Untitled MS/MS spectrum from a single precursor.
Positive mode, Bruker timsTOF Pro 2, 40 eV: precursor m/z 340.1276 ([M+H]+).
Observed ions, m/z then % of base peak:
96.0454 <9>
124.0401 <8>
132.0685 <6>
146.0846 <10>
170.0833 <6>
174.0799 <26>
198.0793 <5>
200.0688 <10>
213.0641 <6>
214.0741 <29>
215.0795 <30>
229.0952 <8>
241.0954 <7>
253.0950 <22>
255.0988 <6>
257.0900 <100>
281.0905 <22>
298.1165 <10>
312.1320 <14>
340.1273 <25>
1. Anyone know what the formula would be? C16H16F3N3O2
2. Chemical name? 1-(2,4-dimethyl-1,3-oxazole-5-carbonyl)-4-(2,2,2-trifluoroethyl)-1,2,3,4-tetrahydroquinoxaline
3. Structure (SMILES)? Cc1nc(C)c(C(=O)N2CCN(CC(F)(F)F)c3ccccc32)o1
